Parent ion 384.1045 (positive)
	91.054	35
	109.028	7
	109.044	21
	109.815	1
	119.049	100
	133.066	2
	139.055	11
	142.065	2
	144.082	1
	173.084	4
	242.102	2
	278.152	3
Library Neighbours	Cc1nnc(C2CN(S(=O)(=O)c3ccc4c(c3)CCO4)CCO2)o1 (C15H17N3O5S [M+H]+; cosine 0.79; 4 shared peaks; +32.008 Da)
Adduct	[M+Na]+
Formula	C19H20FNO3S
Groups	amide; sulfone; benzene ring; aryl fluoride
Smiles	Cc1ccc(C(=O)N(Cc2ccccc2F)C2CCS(=O)(=O)C2)cc1
Instrument	Bruker timsTOF Pro 2
Collision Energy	60 eV
Ccs	193.3
